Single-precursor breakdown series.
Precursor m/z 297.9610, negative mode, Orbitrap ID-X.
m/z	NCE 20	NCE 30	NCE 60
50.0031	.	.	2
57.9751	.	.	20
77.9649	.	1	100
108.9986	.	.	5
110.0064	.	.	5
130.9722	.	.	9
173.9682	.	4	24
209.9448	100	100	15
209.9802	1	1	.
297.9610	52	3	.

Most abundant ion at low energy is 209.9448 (C5H5ClNO2S2-); at high energy it is 77.9649 (NO2S-).
ADDUCT	[M-H]-
FRAGMENTS	209.9448 C5H5ClNO2S2-, 173.9682 C5H4NO2S2-, 77.9649 NO2S-, 57.9751 CNS-
FORMULA	C8H10ClNO5S2
SMILES	Cc1cc(S(=O)(=O)NCC(O)C(=O)O)sc1Cl
